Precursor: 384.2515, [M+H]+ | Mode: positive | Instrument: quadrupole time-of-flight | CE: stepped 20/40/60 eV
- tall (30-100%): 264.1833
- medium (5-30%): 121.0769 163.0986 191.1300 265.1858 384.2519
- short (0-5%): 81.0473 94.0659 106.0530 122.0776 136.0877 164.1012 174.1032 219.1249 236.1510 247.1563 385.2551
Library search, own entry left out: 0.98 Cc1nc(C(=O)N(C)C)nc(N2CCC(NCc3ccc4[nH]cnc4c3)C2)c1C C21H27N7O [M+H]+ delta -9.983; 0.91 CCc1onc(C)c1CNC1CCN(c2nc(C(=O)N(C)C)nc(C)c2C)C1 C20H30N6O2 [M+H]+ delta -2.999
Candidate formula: C20H29N7O
What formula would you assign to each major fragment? 264.1833 C13H22N5O+; 247.1563 C13H19N4O+; 191.1300 C10H15N4+; 163.0986 C8H11N4+; 121.0769 C7H9N2+
DBE: 10
Functional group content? amide, secondary amine, pyrrolidine, pyrazole, pyrimidine
SMILES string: Cc1nc(C(=O)N(C)C)nc(N2CCC(NC3CCCn4nccc43)C2)c1C
